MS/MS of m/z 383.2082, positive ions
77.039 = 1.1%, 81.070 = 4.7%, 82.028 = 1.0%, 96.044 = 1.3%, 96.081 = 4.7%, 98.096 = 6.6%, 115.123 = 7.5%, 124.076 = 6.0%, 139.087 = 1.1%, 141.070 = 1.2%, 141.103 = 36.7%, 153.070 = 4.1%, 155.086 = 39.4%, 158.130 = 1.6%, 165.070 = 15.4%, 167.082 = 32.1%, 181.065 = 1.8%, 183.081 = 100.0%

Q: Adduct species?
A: [M+H]+
Q: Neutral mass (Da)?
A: 382.2005
Q: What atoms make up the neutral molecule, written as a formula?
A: C21H26N4O3
Q: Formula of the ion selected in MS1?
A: C21H27N4O3+
Q: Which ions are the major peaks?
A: 183.081 C13H11O+, 167.082 C8H11N2O2+, 165.070 C13H9+, 155.086 C12H11+, 141.103 C7H13N2O+, 124.076 C7H10NO+, 115.123 C6H15N2+, 98.096 C6H12N+
Q: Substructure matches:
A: urea; benzene ring; piperidine
Q: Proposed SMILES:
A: C(NC(=O)N1CCCC(CNC(N)=O)C1)c1ccccc1Oc1ccccc1
Q: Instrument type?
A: Bruker timsTOF Pro 2
Q: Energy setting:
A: 40 eV
Q: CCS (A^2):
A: 191.7
